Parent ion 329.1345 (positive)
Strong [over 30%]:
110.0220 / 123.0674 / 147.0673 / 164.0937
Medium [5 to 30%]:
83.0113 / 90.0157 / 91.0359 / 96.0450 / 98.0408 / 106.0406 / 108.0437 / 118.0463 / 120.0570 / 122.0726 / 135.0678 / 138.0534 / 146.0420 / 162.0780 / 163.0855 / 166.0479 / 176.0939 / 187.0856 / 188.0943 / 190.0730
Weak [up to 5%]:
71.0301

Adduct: [M+H]+
Neutral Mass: 328.1259
Formula: C13H15F3N6O
Smiles: C1C(=O)N(CC(F)(F)F)CC1Nc1nc(C)nc2c1cnn2C
Instrument: Bruker timsTOF Pro 2
Collision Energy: 60 eV
